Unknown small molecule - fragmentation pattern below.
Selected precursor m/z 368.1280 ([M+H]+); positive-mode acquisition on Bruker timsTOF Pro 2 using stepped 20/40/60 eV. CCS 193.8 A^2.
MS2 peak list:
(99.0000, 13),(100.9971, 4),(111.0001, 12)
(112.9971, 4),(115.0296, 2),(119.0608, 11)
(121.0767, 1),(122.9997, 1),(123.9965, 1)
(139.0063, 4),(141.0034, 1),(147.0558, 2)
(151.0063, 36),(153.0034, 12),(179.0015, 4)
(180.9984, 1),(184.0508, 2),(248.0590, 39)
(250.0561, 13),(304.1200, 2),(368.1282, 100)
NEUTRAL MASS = 367.1200
PRECURSOR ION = C19H19ClN5O+
FRAGMENTS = 248.0590 C12H11ClN3O+, 119.0608 C7H7N2+, 111.0001 C6H4Cl+
FORMULA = C19H18ClN5O
RDBE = 13
GROUPS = amide, benzene ring, pyridine, aryl chloride
SMILES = CCCc1nc(C(=O)N2CCc3cnccc32)nn1-c1ccccc1Cl
